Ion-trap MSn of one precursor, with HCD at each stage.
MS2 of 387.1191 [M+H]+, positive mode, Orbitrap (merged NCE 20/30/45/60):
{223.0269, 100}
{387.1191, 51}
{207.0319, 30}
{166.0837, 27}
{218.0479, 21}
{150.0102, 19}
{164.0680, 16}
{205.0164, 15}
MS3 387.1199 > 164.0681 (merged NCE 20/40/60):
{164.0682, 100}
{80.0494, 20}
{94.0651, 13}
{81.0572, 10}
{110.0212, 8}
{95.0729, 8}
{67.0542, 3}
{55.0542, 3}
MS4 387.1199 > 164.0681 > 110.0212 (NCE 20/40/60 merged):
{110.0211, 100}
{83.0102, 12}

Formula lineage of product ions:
C17H19ClF3N4O+ -(C10H10ClN3O)-> C7H9F3N+ -(C4H6)-> C3H3F3N+
formula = C17H18ClF3N4O
smiles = O=C(NCC1CCN(CC(F)(F)F)C1)c1cc(-c2ccccc2Cl)n[nH]1
